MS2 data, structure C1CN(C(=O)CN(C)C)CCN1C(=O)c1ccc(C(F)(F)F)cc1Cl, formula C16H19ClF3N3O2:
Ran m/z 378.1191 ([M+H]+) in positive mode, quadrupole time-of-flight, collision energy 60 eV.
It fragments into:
intense (>30%): 178.9861 [C7H3ClF3+],206.9828 [C8H3ClF3O+]. moderate (5-30%): 95.0603 [C5H7N2+],130.0666,138.0111,178.9940,179.0338,179.0380.
